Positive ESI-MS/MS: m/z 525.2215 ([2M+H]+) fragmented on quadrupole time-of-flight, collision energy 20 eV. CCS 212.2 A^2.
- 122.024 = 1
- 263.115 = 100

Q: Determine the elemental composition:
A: C12H14N4O3
Q: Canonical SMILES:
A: O=C(c1ccc(=O)[nH]c1)N1CCN2C(=O)NCC2C1
